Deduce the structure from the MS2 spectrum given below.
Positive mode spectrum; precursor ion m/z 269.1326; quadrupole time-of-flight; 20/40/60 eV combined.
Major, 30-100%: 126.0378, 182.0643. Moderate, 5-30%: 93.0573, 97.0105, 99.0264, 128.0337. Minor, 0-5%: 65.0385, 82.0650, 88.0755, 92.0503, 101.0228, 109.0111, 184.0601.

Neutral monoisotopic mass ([M+H]+): 269.1326 - 1.0073 = 268.1253 Da
19 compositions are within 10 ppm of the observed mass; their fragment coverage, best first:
C13H20N2O2S +2.9 ppm, 96%
C10H18F2N2O4 +6.9 ppm, 88%
C10H19ClF2N4 -4.9 ppm, 68%
C8H15F3N6O -2.3 ppm, 40%
C11H14F2N6 +1.9 ppm, 29%
Best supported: C13H20N2O2S, mass error +2.9 ppm, RDBE 5.
Working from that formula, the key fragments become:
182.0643 C9H12NOS+, loss of morpholine (C4H9NO)
126.0378 C6H8NS+, loss of C7H13NO2
99.0264 C5H7S+, loss of C8H14N2O2
97.0105 C5H5S+, loss of C8H16N2O2
93.0573 C6H7N+, loss of C7H14NO2S
Suggested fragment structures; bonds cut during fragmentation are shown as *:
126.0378 *NCC(*)c1cccs1
99.0264 *C(*)c1cccs1
97.0105 *C(*)c1cccs1
Conclusion: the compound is CCC(=O)NCC(c1cccs1)N1CCOCC1, formula C13H20N2O2S.
